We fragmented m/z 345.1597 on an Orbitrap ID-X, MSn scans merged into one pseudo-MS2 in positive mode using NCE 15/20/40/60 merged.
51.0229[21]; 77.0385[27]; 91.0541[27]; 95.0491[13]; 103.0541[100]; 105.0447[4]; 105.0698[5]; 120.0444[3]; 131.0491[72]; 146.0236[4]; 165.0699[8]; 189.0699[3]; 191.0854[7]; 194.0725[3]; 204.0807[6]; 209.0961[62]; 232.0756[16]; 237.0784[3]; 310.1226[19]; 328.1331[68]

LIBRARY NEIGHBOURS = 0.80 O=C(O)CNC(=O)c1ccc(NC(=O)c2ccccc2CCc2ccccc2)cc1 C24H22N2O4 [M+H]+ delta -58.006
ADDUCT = [M+H]+
FORMULA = C22H20N2O2
SMILES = C(N)(=O)c1ccccc1NC(=O)c1ccccc1CCc1ccccc1
